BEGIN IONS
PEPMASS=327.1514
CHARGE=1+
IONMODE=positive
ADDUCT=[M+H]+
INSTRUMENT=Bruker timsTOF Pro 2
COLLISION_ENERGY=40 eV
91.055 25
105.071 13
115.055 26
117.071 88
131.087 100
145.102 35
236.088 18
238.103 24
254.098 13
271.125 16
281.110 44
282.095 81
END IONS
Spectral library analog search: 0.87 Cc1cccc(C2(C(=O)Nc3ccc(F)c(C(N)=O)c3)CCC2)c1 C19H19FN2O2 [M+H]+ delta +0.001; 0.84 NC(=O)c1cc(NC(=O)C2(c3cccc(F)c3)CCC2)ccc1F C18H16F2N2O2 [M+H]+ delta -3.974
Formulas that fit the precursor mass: C9H20F2N8OS (-2.3 ppm), C18H24ClFO2 (-2.3 ppm), C19H19FN2O2 (+3.3 ppm), C16H23ClF4 (+5.2 ppm), C14H22N4O3S (+8.8 ppm); 44 CHNOPSFCl formulas within 10 ppm
From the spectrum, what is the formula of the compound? C19H19FN2O2
Main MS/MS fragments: 282.095 C17H13FNO2+; 281.110 C17H14FN2O+; 238.103 C16H13FN+
Can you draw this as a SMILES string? c1cccc(C)c1C1(C(=O)Nc2ccc(F)c(C(N)=O)c2)CCC1
